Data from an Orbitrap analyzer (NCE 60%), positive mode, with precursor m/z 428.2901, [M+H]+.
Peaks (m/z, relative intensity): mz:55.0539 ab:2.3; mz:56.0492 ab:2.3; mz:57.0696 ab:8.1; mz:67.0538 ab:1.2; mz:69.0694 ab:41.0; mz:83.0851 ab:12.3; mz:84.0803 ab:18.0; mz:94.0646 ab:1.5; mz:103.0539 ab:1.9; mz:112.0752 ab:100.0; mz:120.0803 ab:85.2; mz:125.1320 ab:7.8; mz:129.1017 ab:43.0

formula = C25H37N3O3
smiles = CC(C)C1CCC(C(=O)NC(Cc2ccccc2)C(=O)N2CCC(C(N)=O)CC2)CC1
